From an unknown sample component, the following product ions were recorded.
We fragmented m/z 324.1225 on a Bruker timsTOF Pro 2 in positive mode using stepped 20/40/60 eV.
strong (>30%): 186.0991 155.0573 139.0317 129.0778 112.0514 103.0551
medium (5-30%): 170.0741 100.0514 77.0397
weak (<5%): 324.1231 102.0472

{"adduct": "[M+H]+", "formula": "C14H18ClN5O2", "smiles": "CC(c1cccc(Cl)c1)N(C)C(=O)NCc1n[nH]c(=O)n1C"}
